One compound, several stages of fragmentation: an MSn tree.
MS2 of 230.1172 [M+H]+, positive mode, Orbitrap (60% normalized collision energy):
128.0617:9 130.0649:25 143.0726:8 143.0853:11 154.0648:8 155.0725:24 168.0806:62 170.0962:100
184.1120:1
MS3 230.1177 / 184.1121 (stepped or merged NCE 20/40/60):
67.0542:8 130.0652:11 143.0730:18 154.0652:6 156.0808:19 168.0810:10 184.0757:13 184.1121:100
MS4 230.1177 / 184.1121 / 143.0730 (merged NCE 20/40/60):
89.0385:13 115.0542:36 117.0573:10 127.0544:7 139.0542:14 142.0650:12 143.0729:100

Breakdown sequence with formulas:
C14H16NO2+, minus CH2O2 gives C13H14N+, minus C3H5 gives C10H9N+
formula	C14H15NO2
smiles	O=C(O)CC1CCCc2c1[nH]c1ccccc21
